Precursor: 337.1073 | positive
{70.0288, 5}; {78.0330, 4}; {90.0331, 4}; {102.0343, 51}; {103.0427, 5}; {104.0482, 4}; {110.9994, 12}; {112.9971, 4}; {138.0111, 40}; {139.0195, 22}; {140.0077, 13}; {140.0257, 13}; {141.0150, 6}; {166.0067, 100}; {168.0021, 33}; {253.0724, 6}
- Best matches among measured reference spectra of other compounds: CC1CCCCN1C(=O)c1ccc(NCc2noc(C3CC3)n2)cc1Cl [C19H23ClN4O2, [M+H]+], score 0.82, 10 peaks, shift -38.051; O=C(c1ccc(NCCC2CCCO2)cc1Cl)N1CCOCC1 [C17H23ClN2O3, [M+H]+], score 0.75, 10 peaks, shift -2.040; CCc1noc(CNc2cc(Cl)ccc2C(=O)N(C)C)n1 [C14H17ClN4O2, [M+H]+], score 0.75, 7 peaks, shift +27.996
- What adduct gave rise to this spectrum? [M+H]+
- Neutral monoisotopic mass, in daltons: 336.0989
- Which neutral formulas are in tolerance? C12H18ClFN4O4 (-0.1 ppm), C15H17ClN4O3 (+3.3 ppm), C13H19ClF2N4S (+3.9 ppm), C10H18Cl2N8O (+5.8 ppm), C12H19Cl2FN6 (-9.5 ppm); 93 CHNOPSFCl formulas within 10 ppm
- Give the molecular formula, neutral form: C15H17ClN4O3
- Please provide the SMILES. Cc1nc(CNc2ccc(C(=O)N3CCOCC3)c(Cl)c2)no1
- What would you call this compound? 3-chloro-N-[(5-methyl-1,2,4-oxadiazol-3-yl)methyl]-4-(morpholine-4-carbonyl)aniline
- MS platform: Bruker timsTOF Pro 2
- CE: 60 eV
- CCS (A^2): 242.9
